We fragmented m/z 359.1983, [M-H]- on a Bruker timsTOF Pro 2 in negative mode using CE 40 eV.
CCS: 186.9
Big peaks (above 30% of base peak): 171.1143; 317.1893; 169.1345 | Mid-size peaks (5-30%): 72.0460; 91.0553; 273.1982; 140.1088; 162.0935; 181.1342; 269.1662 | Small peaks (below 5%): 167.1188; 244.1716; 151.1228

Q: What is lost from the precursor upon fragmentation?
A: C2H2O (ketene) to 317.1893
Q: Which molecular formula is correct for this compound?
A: C20H28N2O4
Q: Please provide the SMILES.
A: CC(=O)N(CC(=O)O)C1CCCN(C(=O)CCCc2ccccc2)CC1
